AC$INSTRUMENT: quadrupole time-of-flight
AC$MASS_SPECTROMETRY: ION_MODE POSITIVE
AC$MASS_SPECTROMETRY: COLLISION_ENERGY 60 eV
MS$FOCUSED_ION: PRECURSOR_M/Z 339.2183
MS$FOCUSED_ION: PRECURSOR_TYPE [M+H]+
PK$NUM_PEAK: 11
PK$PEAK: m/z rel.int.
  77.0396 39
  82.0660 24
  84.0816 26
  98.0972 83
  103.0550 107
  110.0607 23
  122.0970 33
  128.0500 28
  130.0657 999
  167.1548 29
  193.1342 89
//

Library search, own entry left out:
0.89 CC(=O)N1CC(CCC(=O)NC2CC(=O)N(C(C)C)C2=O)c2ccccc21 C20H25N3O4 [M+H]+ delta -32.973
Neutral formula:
C20H26N4O
Which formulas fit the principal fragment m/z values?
193.1342 C11H17N2O+; 130.0657 C9H8N+; 103.0550 C8H7+; 98.0972 C6H12N+; 77.0396 C6H5+
Which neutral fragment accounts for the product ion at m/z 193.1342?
C9H10N2
Enter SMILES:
O=C(NCc1cc2ccccc2[nH]1)N1CC2CN3CCCCC3C2C1
